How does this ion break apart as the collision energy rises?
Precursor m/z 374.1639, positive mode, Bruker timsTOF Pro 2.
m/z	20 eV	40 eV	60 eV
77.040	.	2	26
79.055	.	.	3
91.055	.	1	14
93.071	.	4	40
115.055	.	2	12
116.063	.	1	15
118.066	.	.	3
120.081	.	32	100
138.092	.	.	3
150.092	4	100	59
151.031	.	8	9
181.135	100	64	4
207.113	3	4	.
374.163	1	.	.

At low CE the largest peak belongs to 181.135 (C10H17N2O+); by high CE, 120.081 (C8H10N+) is largest.
Precursor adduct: [M+H]+
Molecular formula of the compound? C20H24ClN3O2
Deduced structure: c12c(Cl)cccc1C(NC(=O)N(C)Cc1ncc(C)c(OC)c1C)CC2
Give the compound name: 3-(4-chloro-2,3-dihydro-1H-inden-1-yl)-1-[(4-methoxy-3,5-dimethylpyridin-2-yl)methyl]-1-methylurea
